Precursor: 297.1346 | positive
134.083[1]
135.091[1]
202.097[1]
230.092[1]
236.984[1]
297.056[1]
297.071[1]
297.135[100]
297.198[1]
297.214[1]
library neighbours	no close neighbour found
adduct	[M+H]+
candidate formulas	C16H16N4O2 (0.0 ppm), C10H22Cl2N6 (-3.3 ppm), C15H20O6 (+4.5 ppm); 15 CHNOPSFCl formulas within 5 ppm
formula	C16H16N4O2
smiles	O=C(c1cc(=O)[nH]c(C2CC2)n1)N1CCCc2ncccc21
instrument	Orbitrap ID-X
collision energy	20% (normalized)
